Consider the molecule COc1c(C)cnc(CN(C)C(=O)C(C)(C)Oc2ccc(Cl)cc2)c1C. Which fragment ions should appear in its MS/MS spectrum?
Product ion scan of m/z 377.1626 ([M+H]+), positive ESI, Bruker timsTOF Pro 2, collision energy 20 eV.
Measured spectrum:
major (over 30%): 249.1604 / 250.1670 / 377.1629
moderate (5 to 30%): 150.0913 / 179.1186 / 181.1335
minor (up to 5%): 151.0990 / 169.0419
